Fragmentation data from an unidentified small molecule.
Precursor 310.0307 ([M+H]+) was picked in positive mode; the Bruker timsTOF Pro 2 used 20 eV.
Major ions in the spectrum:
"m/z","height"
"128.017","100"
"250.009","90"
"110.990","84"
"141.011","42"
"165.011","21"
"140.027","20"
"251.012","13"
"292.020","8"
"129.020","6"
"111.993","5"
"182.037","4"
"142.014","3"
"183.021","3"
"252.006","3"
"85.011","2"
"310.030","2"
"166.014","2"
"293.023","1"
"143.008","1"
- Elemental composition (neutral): C14H12ClNO3S
- Proposed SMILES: O=C(O)CC(NC(=O)c1cccs1)c1ccccc1Cl
